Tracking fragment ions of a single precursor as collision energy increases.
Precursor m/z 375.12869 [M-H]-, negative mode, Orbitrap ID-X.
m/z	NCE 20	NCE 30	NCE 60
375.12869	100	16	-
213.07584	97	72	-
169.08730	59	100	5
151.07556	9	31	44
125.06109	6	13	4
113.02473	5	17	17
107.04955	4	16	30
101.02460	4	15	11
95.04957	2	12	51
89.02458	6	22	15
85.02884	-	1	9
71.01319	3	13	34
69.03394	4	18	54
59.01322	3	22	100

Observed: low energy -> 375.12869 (C16H23O10-) base peak; high energy -> 59.01322 (C2H3O2-) base peak.
Can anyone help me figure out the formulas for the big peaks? 213.07584 C10H13O5-; 169.08730 C9H13O3-; 151.07556 C9H11O2-; 125.06109 C7H9O2-; 113.02473 C5H5O3-; 107.04955 C7H7O-; 101.02460 C4H5O3-; 95.04957 C6H7O-. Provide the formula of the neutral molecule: C16H24O10. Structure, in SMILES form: C12C(OC3OC(CO)C(O)C(O)C3O)OC=C(C(=O)O)C1CC(O)C2C. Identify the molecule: 8-Epiloganic acid.
